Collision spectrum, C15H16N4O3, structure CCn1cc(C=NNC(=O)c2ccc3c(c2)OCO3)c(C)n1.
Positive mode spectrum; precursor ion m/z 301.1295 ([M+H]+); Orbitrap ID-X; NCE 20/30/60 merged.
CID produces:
56.049 18
65.039 9 C5H5+
108.056 14 C5H6N3+
111.092 18 C6H11N2+
136.087 51 C7H10N3+
149.023 100 C8H5O3+
166.050 9 C8H8NO3+
301.130 99 C15H17N4O3+
